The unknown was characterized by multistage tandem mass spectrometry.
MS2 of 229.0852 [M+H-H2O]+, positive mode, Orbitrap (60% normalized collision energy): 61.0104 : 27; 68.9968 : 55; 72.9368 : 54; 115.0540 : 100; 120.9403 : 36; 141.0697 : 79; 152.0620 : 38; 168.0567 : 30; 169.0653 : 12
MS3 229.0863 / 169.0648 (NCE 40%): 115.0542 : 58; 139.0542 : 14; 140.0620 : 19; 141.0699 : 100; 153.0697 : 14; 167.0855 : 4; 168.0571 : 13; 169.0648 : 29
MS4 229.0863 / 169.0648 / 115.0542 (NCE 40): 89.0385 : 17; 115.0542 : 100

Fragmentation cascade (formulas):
C14H13O3+, minus C2H4O2 gives C12H9O+, minus C3H2O gives C9H7+
- Formula: C14H14O4
- Class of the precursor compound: Kavalactones
- Which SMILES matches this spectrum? COC1=CC(=O)OC(C=Cc2ccccc2)C1O
- So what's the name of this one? (2S,3S)-3-hydroxy-4-methoxy-2-[(E)-2-phenylethenyl]-2,3-dihydropyran-6-one
